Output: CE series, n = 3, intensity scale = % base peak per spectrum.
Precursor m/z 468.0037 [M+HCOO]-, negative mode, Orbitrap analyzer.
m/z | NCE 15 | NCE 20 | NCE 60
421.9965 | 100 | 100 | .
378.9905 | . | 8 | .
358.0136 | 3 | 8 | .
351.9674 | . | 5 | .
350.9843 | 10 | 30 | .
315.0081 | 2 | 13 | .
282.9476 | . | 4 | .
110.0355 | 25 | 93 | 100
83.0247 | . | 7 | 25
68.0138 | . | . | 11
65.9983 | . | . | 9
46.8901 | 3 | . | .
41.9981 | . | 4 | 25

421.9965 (C17H11Cl3N5O2-) is most intense at low collision energy but is overtaken by 110.0355 (C4H4N3O-) at high collision energy.
Question: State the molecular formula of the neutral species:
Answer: C17H12Cl3N5O2
Question: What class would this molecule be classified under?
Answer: Benzenoids > Benzene and substituted derivatives > Benzophenones
Question: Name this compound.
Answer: Carboxyamidotriazole
Question: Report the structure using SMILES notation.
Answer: NC(=O)c1nnn(Cc2cc(Cl)c(C(=O)c3ccc(Cl)cc3)c(Cl)c2)c1N
